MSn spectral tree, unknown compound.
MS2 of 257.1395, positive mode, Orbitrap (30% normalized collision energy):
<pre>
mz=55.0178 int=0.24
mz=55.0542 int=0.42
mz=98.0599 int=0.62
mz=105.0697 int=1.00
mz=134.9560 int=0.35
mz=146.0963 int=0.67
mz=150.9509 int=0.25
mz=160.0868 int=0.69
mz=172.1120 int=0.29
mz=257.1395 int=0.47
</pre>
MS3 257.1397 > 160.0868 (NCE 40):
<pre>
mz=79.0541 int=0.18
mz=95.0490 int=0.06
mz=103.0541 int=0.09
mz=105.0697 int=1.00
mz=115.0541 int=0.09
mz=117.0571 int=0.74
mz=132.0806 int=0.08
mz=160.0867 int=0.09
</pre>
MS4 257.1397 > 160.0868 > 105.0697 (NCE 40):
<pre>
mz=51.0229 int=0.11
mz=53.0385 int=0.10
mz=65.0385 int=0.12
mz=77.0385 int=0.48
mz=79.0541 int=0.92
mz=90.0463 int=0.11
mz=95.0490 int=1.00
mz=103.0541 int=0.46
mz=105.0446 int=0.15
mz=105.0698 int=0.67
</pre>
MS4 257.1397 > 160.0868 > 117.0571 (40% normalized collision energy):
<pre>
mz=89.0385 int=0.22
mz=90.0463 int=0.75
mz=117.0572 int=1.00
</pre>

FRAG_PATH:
C14H17N4O+ -(C5H7NO)-> C9H10N3+ -(CHN3)-> C8H9+
C14H17N4O+ -(C5H7NO)-> C9H10N3+ -(CH3N2)-> C8H7N+
What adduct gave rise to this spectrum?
[M+H]+
Give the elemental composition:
C14H16N4O
Compound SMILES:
Cc1ccc(-c2cn(CC3CNC(=O)C3)nn2)cc1
